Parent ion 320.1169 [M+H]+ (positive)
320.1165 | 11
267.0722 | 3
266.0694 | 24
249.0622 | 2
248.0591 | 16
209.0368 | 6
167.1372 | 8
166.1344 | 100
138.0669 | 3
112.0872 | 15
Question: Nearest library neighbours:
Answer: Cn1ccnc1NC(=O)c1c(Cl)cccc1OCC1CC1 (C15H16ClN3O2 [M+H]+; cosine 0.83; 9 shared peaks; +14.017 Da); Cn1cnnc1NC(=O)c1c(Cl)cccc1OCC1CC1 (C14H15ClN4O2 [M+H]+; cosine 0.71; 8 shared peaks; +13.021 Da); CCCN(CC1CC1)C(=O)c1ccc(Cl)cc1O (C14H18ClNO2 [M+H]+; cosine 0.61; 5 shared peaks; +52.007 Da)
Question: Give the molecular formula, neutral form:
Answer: C16H18ClN3O2
Question: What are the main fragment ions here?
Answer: 266.0694 C12H13ClN3O2+; 248.0591 C12H11ClN3O+; 209.0368 C11H10ClO2+; 112.0872 C5H10N3+
Question: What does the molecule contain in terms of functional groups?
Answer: amide, benzene ring, pyrazole, aryl chloride
Question: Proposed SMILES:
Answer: Cc1n[nH]c(NC(=O)c2c(Cl)cccc2OCC2CC2)c1C
Question: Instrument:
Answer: Bruker timsTOF Pro 2
Question: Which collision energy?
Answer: 20 eV
Question: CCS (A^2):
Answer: 175.4
